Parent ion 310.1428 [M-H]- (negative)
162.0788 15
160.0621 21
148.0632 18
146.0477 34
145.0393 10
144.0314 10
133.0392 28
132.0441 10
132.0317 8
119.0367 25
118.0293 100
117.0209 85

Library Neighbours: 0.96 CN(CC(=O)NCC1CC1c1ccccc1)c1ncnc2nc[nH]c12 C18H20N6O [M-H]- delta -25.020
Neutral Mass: 311.1495
Formula: C15H17N7O
Rdbe: 11
Groups: amide, pyridine, imidazole, pyrimidine
Smiles: CN(CC(=O)NCCc1ccccn1)c1ncnc2nc[nH]c12
Instrument: Bruker timsTOF Pro 2
Collision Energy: 60 eV
Ccs: 164.0
